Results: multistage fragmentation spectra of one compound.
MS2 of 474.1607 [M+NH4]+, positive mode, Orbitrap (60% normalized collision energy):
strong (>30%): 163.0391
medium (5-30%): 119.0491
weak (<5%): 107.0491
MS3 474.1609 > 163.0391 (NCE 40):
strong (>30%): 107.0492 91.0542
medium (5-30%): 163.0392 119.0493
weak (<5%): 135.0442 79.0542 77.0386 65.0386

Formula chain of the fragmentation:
C20H28NO12+ -(C11H21NO9)-> C9H7O3+
1. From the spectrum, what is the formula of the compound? C20H24O12
2. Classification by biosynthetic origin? Shikimates and Phenylpropanoids > Coumarins
3. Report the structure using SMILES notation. O=c1ccc2ccc(OC3OC(COC4OCC(O)C(O)C4O)C(O)C(O)C3O)cc2o1
4. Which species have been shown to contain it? Stellera chamaejasme
